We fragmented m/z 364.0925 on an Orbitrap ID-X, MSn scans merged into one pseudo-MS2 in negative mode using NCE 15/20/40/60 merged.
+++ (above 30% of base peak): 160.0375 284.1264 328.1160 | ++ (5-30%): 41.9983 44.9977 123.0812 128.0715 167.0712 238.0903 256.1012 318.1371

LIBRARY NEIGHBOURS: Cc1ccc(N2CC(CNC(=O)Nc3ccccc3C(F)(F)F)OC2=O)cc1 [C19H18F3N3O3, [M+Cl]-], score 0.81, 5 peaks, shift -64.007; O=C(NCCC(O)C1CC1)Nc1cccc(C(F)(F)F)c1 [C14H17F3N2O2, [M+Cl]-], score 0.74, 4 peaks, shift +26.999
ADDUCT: [M+Cl]-
FORMULA: C16H18F3NO3
FRAGMENTS: 328.1160 C16H17F3NO3-, 284.1264 C15H17F3NO-, 167.0712 C9H11O3-, 160.0375 C7H5F3N-, 128.0715 C6H10NO2-, 123.0812 C8H11O-, 44.9977 CHO2-, 41.9983 CNO-
DIAGNOSTIC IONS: 41.9983 = cyanate
GROUPS: carboxylic acid, amide, benzene ring, trifluoromethyl
SMILES: O=C(O)CC1(CC(=O)Nc2ccc(C(F)(F)F)cc2)CCCC1
